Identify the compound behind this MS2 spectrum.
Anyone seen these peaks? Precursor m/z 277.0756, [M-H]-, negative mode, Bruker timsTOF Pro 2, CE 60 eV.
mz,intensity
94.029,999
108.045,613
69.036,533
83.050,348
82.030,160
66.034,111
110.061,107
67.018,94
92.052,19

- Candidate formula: C14H15ClN2O2
- Resolved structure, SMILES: Cc1ccc(NC(=O)Cc2c(C)noc2C)cc1Cl
